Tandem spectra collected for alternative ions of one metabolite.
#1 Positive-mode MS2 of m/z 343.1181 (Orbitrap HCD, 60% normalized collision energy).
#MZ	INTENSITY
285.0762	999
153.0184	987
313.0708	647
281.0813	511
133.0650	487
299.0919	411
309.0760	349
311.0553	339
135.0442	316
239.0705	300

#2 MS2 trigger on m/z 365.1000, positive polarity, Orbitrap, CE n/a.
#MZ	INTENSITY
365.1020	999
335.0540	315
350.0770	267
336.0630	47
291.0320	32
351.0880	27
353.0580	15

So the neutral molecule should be 342.1108 from 343.1181 as [M+H]+; 342.1108 from 365.1000 as [M+Na]+.
1. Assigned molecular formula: C19H18O6
2. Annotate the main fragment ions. from the [M+H]+ precursor, 313.0708 C17H13O6+; 299.0919 C17H15O5+; 285.0762 C16H13O5+; 281.0813 C17H13O4+; 153.0184 C7H5O4+
3. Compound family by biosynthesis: Shikimates and Phenylpropanoids > Flavonoids > Flavones
4. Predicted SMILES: COc1ccc(-c2cc(=O)c3c(OC)c(OC)c(OC)cc3o2)cc1
5. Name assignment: Scutellarein tetramethyl ether
